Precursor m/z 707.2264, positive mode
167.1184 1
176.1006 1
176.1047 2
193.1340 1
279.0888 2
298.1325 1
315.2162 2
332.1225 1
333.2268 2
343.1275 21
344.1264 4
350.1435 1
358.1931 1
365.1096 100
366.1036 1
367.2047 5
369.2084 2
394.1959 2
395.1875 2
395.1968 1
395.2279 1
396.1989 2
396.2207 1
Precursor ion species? [2M+Na]+. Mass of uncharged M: 342.1191. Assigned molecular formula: C16H17F3N2O3. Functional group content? amide, alcohol, benzene ring, pyrrolidine, trifluoromethyl. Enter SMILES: O=C(Nc1cccc(C(=O)N2CCC(O)(C(F)(F)F)C2)c1)C1CC1. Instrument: Bruker timsTOF Pro 2. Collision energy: 40 eV. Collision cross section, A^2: 253.0.
